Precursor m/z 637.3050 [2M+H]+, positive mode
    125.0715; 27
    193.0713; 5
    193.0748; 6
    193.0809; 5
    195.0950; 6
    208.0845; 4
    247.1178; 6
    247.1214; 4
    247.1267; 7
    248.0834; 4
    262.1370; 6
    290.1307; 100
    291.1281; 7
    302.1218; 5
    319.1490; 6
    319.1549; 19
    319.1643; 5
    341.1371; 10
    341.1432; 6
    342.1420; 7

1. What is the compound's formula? C16H19FN4O2
2. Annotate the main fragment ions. 248.0834 C12H11FN3O2+, 193.0713 C8H9N4O2+
3. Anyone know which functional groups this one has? lactam; secondary amine; urea; benzene ring; piperidine; piperazine; pyrrolidine
4. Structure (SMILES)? O=C(NC1C2CNCC21)N1CCN(c2cccc(F)c2)C(=O)C1
5. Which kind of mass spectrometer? Bruker timsTOF Pro 2
6. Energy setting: 40 eV
7. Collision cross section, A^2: 246.8
